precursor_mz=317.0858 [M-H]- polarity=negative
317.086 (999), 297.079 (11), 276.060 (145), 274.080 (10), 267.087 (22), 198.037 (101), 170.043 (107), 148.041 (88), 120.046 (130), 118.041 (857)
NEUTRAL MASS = 318.0928
FORMULA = C15H12F2N4O2
FRAGMENTS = 198.037 C9H6F2NO2-, 170.043 C8H6F2NO-, 148.041 C8H6NO2-, 120.046 C7H6NO-, 118.041 C6H4N3-
NAME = N-{[3-(difluoromethoxy)phenyl]methyl}pyrazolo[1,5-b]pyridazine-3-carboxamide
SMILES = O=C(NCc1cccc(OC(F)F)c1)c1cnn2ncccc12
INSTRUMENT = Bruker timsTOF Pro 2
COLLISION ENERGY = 20 eV
CCS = 172.6
